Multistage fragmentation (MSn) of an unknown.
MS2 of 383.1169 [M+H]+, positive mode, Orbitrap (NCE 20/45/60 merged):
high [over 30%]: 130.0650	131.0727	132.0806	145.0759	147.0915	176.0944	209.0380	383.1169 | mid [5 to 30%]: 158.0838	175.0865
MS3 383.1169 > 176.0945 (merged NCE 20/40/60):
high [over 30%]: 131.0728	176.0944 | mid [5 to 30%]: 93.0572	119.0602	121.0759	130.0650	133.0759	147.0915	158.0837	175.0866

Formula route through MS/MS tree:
C19H19N4O3S+ -(C9H7N2O2S)-> C10H12N2O+
Molecular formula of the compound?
C19H18N4O3S
Identify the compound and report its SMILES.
O=C1CCCc2cc(NS(=O)(=O)c3cnn(-c4ccccc4)c3)ccc2N1
